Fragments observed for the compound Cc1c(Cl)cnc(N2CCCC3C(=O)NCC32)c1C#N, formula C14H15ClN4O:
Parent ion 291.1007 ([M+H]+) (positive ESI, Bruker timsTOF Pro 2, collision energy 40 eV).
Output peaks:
{"ms2": [[96.045,29,"C5H6NO+"],[96.081,29,"C6H10N+"],[124.076,37,"C7H10NO+"],[168.033,30,"C7H7ClN3+"],[180.033,76,"C8H7ClN3+"],[192.033,100,"C9H7ClN3+"],[194.049,32,"C9H9ClN3+"],[218.048,42,"C11H9ClN3+"],[220.066,45,"C11H11ClN3+"],[234.081,40,"C12H13ClN3+"],[246.080,46,"C13H13ClN3+"],[291.100,33,"C14H16ClN4O+"]]}
